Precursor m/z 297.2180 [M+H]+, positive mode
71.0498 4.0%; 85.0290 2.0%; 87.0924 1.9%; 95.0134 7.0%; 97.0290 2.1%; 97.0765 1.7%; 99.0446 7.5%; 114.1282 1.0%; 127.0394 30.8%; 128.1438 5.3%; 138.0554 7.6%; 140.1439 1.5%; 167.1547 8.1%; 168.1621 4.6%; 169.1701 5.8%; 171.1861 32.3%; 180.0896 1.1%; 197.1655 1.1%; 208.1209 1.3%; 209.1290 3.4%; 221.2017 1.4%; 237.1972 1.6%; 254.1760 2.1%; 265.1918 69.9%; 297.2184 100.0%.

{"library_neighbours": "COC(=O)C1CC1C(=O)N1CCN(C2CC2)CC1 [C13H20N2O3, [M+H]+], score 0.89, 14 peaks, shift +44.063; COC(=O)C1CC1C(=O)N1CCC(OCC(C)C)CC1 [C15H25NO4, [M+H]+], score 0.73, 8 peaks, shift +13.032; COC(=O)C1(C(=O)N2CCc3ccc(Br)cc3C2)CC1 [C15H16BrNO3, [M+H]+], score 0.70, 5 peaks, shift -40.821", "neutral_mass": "296.2100", "candidate_formulas": "C16H28N2O3 (+2.5 ppm), C14H25FN6 (-5.9 ppm), C16H28F4 (-6.7 ppm); 11 CHNOPSFCl formulas within 10 ppm", "formula": "C16H28N2O3", "groups": "ester; amide; methoxy; tertiary amine; piperazine", "smiles": "C1(C(=O)OC)CC1C(=O)N1CCN(CCC(C)(C)C)CC1", "name": "methyl 2-[4-(3,3-dimethylbutyl)piperazine-1-carbonyl]cyclopropane-1-carboxylate", "instrument": "Bruker timsTOF Pro 2", "collision_energy": "20/40/60 eV combined", "ccs": "170.8"}
